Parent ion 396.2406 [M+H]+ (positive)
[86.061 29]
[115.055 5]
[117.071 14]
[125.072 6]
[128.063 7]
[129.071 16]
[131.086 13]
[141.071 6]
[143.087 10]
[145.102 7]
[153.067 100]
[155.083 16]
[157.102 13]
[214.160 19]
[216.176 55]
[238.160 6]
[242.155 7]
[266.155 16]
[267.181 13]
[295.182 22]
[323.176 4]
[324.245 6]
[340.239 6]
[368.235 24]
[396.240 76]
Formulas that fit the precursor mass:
C22H29N5O2 (+3.0 ppm), C14H30F5N5O2 (+3.4 ppm), C16H31F6N3O (-9.6 ppm); 38 CHNOPSFCl formulas within 10 ppm
Write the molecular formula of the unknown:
C22H29N5O2
Structural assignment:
CN(C)C(=O)Cn1cc(C(=O)N2CCCC3(CCCCc4ccccc43)C2)nn1
MS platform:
Bruker timsTOF Pro 2
Which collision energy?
stepped 20/40/60 eV
Collision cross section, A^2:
195.8
